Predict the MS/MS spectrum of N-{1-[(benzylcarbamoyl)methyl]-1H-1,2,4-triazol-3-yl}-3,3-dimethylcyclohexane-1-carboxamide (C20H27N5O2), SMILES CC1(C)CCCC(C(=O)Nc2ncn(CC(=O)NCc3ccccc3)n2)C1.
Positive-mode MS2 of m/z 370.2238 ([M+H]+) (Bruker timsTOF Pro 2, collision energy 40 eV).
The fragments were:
- +++ over 30%: 91.054 [C7H7+], 232.120 [C11H14N5O+]
- ++ 5 to 30%: 111.117 [C8H15+], 242.104 [C12H12N5O+], 352.214 [C20H26N5O+], 370.225 [C20H28N5O2+]
- + up to 5%: 154.073 [C5H8N5O+]
Ion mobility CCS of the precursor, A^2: 207.5
